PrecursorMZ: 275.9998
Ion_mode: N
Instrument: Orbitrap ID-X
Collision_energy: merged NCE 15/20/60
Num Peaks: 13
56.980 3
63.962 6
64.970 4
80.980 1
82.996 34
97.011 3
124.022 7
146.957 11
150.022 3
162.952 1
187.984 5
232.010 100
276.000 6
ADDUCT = [M-H]-
FORMULA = C9H11NO5S2
SMILES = c1sc(C(=O)O)cc1S(=O)(=O)N1CCOCC1
